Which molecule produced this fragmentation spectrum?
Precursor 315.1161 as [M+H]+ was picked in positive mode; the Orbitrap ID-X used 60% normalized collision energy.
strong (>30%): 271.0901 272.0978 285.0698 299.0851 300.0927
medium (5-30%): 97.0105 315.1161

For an [M+H]+ ion, the uncharged species has mass 315.1161 - 1.0073 = 314.1088 Da.
Mass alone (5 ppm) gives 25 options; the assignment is C17H18N2O2S, error -0.2 ppm, RDBE 10.
Fragment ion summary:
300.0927 C16H16N2O2S+, loss of a methyl radical (CH3)
299.0851 C16H15N2O2S+, loss of CH4
285.0698 C15H13N2O2S+, loss of C2H6
272.0978 C15H16N2OS+, loss of C2H3O
271.0901 C15H15N2OS+, loss of C2H4O
97.0105 C5H5S+, loss of C12H14N2O2
Fragments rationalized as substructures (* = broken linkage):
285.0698 *c1csc(C(=O)NCC(O)c2cn(*)c3ccccc23)c1
97.0105 *c1cc(C)cs1
Pretty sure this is c1cccc2c1c(C(O)CNC(=O)c1cc(C)cs1)cn2C - formula checks out as C17H18N2O2S.
